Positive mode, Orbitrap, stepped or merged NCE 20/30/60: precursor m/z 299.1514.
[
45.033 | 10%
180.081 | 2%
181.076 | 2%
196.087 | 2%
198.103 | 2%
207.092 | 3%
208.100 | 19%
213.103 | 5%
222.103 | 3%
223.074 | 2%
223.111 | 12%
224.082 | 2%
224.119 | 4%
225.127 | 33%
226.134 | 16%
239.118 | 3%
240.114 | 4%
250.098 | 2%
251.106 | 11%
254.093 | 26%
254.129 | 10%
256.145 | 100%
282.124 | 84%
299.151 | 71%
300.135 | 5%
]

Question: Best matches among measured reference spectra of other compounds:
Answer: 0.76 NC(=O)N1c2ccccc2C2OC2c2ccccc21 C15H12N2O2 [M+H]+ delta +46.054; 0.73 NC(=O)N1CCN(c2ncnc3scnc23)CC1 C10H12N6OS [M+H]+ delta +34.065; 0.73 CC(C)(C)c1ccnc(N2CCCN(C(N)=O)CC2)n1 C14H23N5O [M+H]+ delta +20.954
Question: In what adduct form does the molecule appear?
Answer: [M+H]+
Question: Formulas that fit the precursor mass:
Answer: C11H21F3N4S (+0.7 ppm), C9H18N10S (+1.5 ppm), C13H27FO2S2 (+1.6 ppm), C10H20F2N4O4 (-3.8 ppm), C16H18N4O2 (+3.8 ppm); 13 CHNOPSFCl formulas within 5 ppm
Question: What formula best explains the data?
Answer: C16H18N4O2
Question: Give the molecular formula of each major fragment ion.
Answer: 282.124 C16H16N3O2+, 256.145 C15H18N3O+, 254.093 C14H12N3O2+, 226.134 C14H16N3+, 208.100 C14H12N2+
Question: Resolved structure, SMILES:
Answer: COCc1cncc(-c2cnc3c(c2)CCCN3C(N)=O)c1
Question: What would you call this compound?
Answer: 6-)5-(methoxymethyl)pyridin-3-yl(-3,4-dihydro-2H-1,8-naphthyridine-1-carboxamide
